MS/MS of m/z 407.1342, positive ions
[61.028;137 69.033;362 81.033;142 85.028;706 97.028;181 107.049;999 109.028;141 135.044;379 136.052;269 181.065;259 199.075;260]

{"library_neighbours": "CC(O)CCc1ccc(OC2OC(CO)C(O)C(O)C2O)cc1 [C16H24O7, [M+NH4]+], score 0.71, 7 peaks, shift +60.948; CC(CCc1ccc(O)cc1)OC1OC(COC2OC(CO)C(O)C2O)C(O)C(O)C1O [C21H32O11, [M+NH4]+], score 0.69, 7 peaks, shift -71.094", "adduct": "[M+H]+", "neutral_mass": "406.1264", "candidate_formulas": "C21H26O4S2 (-0.8 ppm), C20H22O9 (+1.3 ppm), C19H20F2N4O2S (-1.4 ppm), C12H20FN8O5P (-2.2 ppm), C10H20F6N4O6 (-4.4 ppm); 92 CHNOPSFCl formulas within 5 ppm", "formula": "C20H22O9", "precursor_ion": "C20H23O9+", "fragments": "199.075 C13H11O2+, 181.065 C13H9O+, 136.052 C8H8O2+, 135.044 C8H7O2+, 107.049 C7H7O+, 97.028 C5H5O2+, 85.028 C4H5O2+, 69.033 C4H5O+", "np_class": "Shikimates and Phenylpropanoids; Stilbenoids", "name": "Astringin", "smiles": "OCC1OC(Oc2cc(O)cc(C=Cc3ccc(O)c(O)c3)c2)C(O)C(O)C1O", "instrument": "Orbitrap ID-X", "collision_energy": "60% (normalized)"}
